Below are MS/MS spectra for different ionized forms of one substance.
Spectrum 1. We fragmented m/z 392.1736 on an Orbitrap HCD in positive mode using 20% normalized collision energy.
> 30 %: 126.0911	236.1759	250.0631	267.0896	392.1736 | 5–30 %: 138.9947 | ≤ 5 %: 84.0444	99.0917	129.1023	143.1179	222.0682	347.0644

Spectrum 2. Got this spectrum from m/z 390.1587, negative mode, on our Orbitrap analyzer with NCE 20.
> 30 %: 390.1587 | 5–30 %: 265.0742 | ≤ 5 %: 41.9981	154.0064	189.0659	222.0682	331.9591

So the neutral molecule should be 391.1663 from 392.1736 as [M+H]+; 391.1660 from 390.1587 as [M-H]-.
Suggest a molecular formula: C20H26ClN3O3
For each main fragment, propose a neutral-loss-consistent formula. from the [M-H]- precursor, 265.0742 C13H14ClN2O2-
Molecular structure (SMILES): CC(C)N1CC(NC(=O)C2CCCN(C(=O)c3ccc(Cl)cc3)C2)CC1=O
